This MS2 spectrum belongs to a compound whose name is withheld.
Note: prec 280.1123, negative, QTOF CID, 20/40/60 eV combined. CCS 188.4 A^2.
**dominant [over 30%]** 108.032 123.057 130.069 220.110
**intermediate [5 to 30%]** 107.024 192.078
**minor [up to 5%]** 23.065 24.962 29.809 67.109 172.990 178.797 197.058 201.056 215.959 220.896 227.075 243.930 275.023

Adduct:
[M-H]-
Determine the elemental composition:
C13H19N3O2S
Top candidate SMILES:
C(=O)(Nc1ccc(=O)n(C)c1)N1CCSC(C)(C)C1
Title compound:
2,2-dimethyl-N-(1-methyl-6-oxo-1,6-dihydropyridin-3-yl)thiomorpholine-4-carboxamide
